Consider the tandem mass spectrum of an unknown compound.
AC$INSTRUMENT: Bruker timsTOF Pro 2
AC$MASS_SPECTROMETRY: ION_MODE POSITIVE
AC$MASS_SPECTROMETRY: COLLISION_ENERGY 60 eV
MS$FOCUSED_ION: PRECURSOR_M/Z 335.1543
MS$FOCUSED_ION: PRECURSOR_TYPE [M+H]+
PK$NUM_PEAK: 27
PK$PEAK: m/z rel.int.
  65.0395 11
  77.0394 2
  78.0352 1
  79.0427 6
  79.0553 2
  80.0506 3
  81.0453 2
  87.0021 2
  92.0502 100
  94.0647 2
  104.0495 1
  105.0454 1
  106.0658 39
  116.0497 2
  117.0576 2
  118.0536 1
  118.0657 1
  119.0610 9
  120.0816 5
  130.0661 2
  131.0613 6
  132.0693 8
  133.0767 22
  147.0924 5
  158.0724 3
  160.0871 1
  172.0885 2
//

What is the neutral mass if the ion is [M+H]+? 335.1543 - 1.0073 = 334.1470 Da.
53 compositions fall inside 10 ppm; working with C16H22N4O2S (+2.0 ppm; RDBE 8).
Working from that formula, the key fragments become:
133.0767 C8H9N2+, loss of C8H14N2O2S
132.0693 C8H8N2+, loss of C8H15N2O2S
131.0613 C8H7N2+, loss of C8H16N2O2S
119.0610 C7H7N2+, loss of C9H16N2O2S
106.0658 C7H8N+, loss of C9H15N3O2S
92.0502 C6H6N+, loss of C10H17N3O2S
79.0427 C5H5N+, loss of C11H18N3O2S
Our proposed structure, c1ccncc1CN(C1CC1)S(=O)(=O)c1cn(CC(C)C)cn1, matches the formula C16H22N4O2S.
